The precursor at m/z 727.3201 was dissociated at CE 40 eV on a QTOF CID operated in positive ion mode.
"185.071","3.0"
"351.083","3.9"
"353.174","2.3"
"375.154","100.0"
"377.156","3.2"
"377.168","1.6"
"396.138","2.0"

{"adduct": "[2M+Na]+", "formula": "C18H20N6O2", "fragments": "375.154 C18H20N6NaO2+, 185.071 C11H9N2O+", "rdbe": "12", "groups": "amide; methoxy; benzene ring; pyrrolidine; pyrazole", "smiles": "COC1CN(C(=O)c2ccccc2Cn2cccn2)CC1c1c[nH]nn1", "name": "4-[(3S,4S)-4-methoxy-1-{2-[(1H-pyrazol-1-yl)methyl]benzoyl}pyrrolidin-3-yl]-1H-1,2,3-triazole"}
